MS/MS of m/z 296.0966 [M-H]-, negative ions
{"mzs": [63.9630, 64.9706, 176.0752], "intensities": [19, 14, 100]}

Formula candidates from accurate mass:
C14H19NO4S (+1.3 ppm), C11H17F2NO6 (+5.0 ppm), C11H18ClF2N3O2 (-5.7 ppm), C10H19NO9 (-7.1 ppm); 32 CHNOPSFCl formulas within 10 ppm
Elemental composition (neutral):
C14H19NO4S
Q: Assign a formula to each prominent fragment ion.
176.0752 C7H14NO2S-, 64.9706 HO2S-, 63.9630 O2S-
Notes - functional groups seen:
carboxylic acid; sulfonamide; benzene ring; piperidine
Canonical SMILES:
CC1CC(C)CN(S(=O)(=O)c2cccc(C(=O)O)c2)C1
What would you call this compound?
3-[(3,5-dimethylpiperidin-1-yl)sulfonyl]benzoic acid
Instrument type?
Bruker timsTOF Pro 2
CE:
40 eV
Collision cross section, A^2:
172.3
